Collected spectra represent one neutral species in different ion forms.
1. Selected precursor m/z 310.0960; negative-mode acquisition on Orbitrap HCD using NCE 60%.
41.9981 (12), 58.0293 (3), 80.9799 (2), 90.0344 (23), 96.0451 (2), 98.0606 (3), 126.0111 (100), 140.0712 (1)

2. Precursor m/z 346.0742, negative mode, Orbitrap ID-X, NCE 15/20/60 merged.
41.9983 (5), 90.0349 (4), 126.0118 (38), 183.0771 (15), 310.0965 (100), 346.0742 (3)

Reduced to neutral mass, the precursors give 311.1033 from 310.0960 as [M-H]-; 311.1048 from 346.0742 as [M+Cl]-.
{"formula": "C14H18ClN3O3", "fragments": "from the [M-H]- precursor, 126.0111 C6H5ClN-; 90.0344 C6H4N-; 41.9981 CNO-", "smiles": "NC(=O)C1(O)CCCN(CC(=O)Nc2ccccc2Cl)C1"}
